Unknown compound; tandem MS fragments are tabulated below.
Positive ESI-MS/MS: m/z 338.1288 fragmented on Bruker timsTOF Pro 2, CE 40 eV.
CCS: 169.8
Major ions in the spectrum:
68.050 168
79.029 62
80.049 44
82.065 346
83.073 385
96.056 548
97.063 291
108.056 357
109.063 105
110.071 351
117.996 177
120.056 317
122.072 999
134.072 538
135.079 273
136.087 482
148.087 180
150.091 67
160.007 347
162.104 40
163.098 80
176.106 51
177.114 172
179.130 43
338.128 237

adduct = [M+H]+
neutral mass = 337.1209
precursor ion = C14H20N5O3S+
fragments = 160.007 C5H6NO3S+; 136.087 C7H10N3+; 134.072 C7H8N3+; 122.072 C6H8N3+; 110.071 C5H8N3+; 108.056 C5H6N3+; 96.056 C4H6N3+; 83.073 C5H9N+
formula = C14H19N5O3S
rdbe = 8
groups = aniline nitrogen; sulfonamide; pyrimidine
smiles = Cc1noc(C)c1S(=O)(=O)N1CCCN(c2ncccn2)CC1
